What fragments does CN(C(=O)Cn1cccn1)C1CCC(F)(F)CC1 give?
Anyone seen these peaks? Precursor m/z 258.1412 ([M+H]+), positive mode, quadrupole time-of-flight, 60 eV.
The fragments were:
tall [>30%]:
77.0394 81.0456
medium [5-30%]:
79.0549 99.0611
short [<5%]:
97.0456
Collision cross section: 158.4
